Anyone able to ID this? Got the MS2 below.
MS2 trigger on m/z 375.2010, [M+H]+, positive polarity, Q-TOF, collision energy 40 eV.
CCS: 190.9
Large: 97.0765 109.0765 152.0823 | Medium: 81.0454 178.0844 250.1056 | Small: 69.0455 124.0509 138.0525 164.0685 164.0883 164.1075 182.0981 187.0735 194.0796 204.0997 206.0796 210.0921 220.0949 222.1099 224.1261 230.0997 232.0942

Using [M+H]+, the arithmetic 375.2010 - 1.0073 gives 374.1937 Da for M.
Considering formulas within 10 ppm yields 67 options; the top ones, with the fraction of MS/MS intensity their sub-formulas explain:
C17H25F3N4O2 +2.0 ppm, 100%
C15H22N10O2 +2.7 ppm, 100%
C19H26N4O4 -4.5 ppm, 100%
In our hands C17H25F3N4O2 and C15H22N10O2 covered the product ions equally; we went with C17H25F3N4O2 (+2.0 ppm, RDBE 6).
Breaking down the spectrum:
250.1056 C11H15F3NO2+, loss of C6H11N3
178.0844 C8H11F3N+, loss of C9H15N3O2
164.0685 C7H9F3N+, loss of C10H17N3O2
152.0823 C7H10N3O+, loss of C10H16F3NO
109.0765 C6H9N2+, loss of C11H17F3N2O2
97.0765 C5H9N2+, loss of C12H17F3N2O2
69.0455 C3H5N2+, loss of C14H21F3N2O2
Each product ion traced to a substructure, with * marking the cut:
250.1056 *C(=O)N1CCC(C(F)(F)F)C2(CCOCC2)C1
152.0823 *C(=O)NCc1cnn(CC)c1
109.0765 *Cc1cnn(CC)c1
97.0765 *c1cnn(CC)c1
Formula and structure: C17H25F3N4O2; CCn1cc(CNC(=O)N2CCC(C(F)(F)F)C3(CCOCC3)C2)cn1
